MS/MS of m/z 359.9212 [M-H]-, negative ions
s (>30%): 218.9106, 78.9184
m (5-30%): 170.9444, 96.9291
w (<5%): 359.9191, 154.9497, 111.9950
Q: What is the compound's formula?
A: C11H9BrClN3O2S
Q: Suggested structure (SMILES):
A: O=S(=O)(NNc1cccc(Cl)n1)c1ccc(Br)cc1
Q: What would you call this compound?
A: 4-bromo-N'-(6-chloro-2-pyridinyl)benzenesulfonohydrazide
Q: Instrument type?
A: Orbitrap ID-X, MSn scans merged into one pseudo-MS2
Q: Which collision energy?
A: merged NCE 20/30/40/60
